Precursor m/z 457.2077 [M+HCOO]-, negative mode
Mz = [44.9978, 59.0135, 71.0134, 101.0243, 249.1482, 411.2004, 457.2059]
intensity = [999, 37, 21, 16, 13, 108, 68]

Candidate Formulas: C19H34F2O5S (0.0 ppm), C21H32O8 (-0.5 ppm), C17H37ClN4OS2 (-0.6 ppm), C16H33ClN4O6 (+1.5 ppm), C14H32N6O6S (-2.2 ppm); 48 CHNOPSFCl formulas within 5 ppm
Formula: C21H32O8
Diagnostic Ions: 59.0135 = acetate or sugar cross-ring ion
Class: Prenol lipids / Terpene lactones
Np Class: Terpenoids > Sesquiterpenoids > Germacrane sesquiterpenoids
Name: sonchuside A
Smiles: CC1=CCC(OC2OC(CO)C(O)C(O)C2O)C(C)=CC2OC(=O)C(C)C2CC1
Main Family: Asteraceae
Instrument: Orbitrap ID-X
Collision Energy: NCE 20/30/60 merged
